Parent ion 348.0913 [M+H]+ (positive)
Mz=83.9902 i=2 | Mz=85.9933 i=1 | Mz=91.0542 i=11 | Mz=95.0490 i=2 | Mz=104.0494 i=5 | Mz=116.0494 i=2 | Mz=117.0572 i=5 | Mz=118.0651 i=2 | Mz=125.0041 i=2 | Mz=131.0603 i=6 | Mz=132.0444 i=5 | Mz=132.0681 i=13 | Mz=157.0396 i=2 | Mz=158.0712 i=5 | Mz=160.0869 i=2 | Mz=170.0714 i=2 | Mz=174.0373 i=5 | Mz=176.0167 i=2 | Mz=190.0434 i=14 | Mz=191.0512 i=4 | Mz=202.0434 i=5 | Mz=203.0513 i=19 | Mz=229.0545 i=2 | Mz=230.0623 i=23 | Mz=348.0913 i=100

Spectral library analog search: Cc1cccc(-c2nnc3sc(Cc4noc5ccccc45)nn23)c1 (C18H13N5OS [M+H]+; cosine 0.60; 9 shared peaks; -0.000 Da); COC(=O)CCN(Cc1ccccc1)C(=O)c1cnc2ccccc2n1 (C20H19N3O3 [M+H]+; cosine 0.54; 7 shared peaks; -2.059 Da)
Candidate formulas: C18H13N5OS (-0.2 ppm), C14H16ClF2N3O3 (-2.3 ppm), C17H17NO5S (+3.7 ppm), C15H20ClFNO3P (-3.8 ppm), C19H14N3O2P (+4.8 ppm); 39 CHNOPSFCl formulas within 5 ppm
Formula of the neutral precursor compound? C18H13N5OS
Fragmentation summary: 132.0444 C8H6NO+, 104.0494 C7H6N+, 91.0542 C7H7+
How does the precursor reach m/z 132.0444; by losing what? C10H8N4S
Anything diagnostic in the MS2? 91.0542 = benzyl/tropylium
Propose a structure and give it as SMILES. c1ccc(Cc2nnc3sc(Cc4noc5ccccc45)nn23)cc1
Instrument: Orbitrap ID-X
Collision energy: NCE 20/45/60 merged
